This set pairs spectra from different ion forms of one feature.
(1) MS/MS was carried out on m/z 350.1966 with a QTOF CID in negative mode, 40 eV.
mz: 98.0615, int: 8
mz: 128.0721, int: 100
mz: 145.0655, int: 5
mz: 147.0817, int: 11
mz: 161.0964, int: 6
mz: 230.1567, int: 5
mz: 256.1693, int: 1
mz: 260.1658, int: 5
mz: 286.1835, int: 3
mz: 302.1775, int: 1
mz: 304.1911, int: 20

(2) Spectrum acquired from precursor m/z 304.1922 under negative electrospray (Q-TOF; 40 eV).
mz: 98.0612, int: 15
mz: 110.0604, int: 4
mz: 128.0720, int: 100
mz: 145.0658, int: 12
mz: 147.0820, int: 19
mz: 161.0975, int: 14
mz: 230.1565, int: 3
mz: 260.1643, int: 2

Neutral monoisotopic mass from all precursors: 305.1984 from 350.1966 as [M+HCOO]-, 305.1995 from 304.1922 as [M-H]-.
{"formula": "C18H27NO3", "fragments": "from the [M+HCOO]- precursor, 304.1911 C18H26NO3-, 161.0964 C11H13O-, 147.0817 C10H11O-, 128.0721 C6H10NO2-, 98.0615 C5H8NO-", "smiles": "CC(O)C(C)(CNC(=O)C1CCOCC1)Cc1ccccc1"}
